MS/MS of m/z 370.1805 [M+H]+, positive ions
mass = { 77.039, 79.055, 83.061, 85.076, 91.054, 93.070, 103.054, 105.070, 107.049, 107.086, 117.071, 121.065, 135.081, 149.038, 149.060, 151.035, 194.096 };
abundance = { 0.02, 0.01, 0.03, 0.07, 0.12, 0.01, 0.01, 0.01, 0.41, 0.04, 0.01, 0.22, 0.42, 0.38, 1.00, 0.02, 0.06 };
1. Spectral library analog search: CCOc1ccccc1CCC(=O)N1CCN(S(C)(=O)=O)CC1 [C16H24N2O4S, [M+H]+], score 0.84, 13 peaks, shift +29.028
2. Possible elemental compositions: C16H25FN5O2P (+0.6 ppm), C17H27N3O4S (+2.7 ppm), C17H28ClN5S (-5.9 ppm), C16H30F2NO2PS (+7.9 ppm), C13H20F5N7 (+8.6 ppm); 61 CHNOPSFCl formulas within 10 ppm
3. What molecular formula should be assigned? C17H27N3O4S
4. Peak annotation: 149.060 C9H9O2+; 135.081 C9H11O+; 107.049 C7H7O+
5. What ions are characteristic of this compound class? 91.054 = benzyl/tropylium
6. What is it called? 4-[3-(2-ethoxyphenyl)propanoyl]-N,N-dimethylpiperazine-1-sulfonamide
7. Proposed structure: CCOc1ccccc1CCC(=O)N1CCN(S(=O)(=O)N(C)C)CC1
8. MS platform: Bruker timsTOF Pro 2
9. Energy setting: 40 eV
10. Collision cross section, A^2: 185.1
